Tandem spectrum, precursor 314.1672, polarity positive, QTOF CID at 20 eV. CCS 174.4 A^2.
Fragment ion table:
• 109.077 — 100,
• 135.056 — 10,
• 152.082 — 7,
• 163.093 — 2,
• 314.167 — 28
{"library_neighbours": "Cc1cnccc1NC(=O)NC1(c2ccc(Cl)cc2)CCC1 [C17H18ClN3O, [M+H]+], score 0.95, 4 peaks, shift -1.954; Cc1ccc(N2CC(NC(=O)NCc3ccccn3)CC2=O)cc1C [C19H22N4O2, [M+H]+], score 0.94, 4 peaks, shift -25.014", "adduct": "[M+H]+", "formula": "C18H20FN3O", "smiles": "Cc1cnccc1NC(=O)NC1(c2ccc(F)cc2)CCCC1"}
